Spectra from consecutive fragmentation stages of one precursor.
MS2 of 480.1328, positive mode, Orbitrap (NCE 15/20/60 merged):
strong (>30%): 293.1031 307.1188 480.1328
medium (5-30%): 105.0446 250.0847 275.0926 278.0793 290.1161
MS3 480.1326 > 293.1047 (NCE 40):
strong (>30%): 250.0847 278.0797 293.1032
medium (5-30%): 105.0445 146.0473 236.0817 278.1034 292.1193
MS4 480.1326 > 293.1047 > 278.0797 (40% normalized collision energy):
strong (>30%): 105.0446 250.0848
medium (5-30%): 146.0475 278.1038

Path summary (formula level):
C23H22N5O5S+ -(C7H9NO3S)-> C16H13N4O2+ -(CH3)-> C15H10N4O2+
adduct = [M+H]+
formula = C23H21N5O5S
class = Organoheterocyclic compounds > Diazines > Pyrimidines and pyrimidine derivatives
smiles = COc1ccccc1Oc1c(NS(=O)(=O)c2ccc(C)cn2)nc(-c2ccncc2)nc1OC
name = Avosentan
